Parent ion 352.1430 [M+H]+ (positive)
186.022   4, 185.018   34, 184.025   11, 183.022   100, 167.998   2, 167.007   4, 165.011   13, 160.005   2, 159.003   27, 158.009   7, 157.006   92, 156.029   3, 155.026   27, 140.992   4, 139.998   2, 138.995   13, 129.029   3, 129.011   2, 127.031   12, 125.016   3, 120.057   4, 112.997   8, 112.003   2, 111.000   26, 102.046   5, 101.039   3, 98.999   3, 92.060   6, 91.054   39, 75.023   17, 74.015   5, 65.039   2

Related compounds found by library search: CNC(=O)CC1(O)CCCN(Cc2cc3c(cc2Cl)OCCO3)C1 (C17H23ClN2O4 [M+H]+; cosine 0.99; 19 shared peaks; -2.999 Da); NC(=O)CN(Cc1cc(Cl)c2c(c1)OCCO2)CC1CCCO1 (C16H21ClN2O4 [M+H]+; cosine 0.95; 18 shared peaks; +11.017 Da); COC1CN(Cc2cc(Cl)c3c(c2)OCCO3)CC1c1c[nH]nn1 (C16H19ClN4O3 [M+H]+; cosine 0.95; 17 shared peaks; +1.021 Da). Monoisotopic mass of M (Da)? 351.1350. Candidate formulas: C18H17F4N3 (-0.4 ppm), C13H23F2N5S2 (-1.6 ppm), C17H22ClN3O3 (+2.1 ppm), C15H18F5N3O (-3.6 ppm), C15H21ClF3N3O (+9.1 ppm); 67 CHNOPSFCl formulas within 10 ppm. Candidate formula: C17H22ClN3O3. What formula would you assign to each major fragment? 183.022 C9H8ClO2+, 157.006 C7H6ClO2+, 155.026 C8H8ClO+, 111.000 C6H4Cl+, 91.054 C7H7+. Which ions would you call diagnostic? 91.054 = benzyl/tropylium. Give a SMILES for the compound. O=C1NCCN1C1CCCN(Cc2cc3c(cc2Cl)OCCO3)C1. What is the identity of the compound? 1-{1-[(7-chloro-2,3-dihydro-1,4-benzodioxin-6-yl)methyl]piperidin-3-yl}imidazolidin-2-one. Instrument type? Bruker timsTOF Pro 2. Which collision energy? 60 eV. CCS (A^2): 181.3.
